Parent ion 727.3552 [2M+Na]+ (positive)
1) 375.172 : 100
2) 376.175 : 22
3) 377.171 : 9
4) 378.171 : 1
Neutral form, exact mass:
352.1821
Which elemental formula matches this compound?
C18H28N2O3S
Instrument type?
Bruker timsTOF Pro 2
Which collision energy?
40 eV
Collision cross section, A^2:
262.1
